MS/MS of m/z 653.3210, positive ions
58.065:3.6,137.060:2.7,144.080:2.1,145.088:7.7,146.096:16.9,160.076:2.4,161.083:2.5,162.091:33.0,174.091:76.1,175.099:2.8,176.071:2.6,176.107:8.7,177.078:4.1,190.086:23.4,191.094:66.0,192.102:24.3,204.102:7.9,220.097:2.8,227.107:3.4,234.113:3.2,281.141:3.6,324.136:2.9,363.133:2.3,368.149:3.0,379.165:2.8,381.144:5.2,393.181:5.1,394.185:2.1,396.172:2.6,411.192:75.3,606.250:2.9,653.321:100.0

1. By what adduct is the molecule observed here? [M+H]+
2. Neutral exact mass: 652.3149
3. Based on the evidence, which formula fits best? C39H44N2O7
4. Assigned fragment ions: 58.065 C3H8N+
5. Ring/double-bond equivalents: 19
6. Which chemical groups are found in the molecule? methoxy; tertiary amine; benzene ring
7. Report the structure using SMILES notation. COc1ccc2cc1Oc1ccc(cc1)CC1c3cc(c(OC)cc3CCN1C)Oc1c(OC)c(OC)c(OC)c3c1C(C2)N(C)CC3
8. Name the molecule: Hernandezine
9. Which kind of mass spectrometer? Orbitrap ID-X
10. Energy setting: NCE 20/45/60 merged
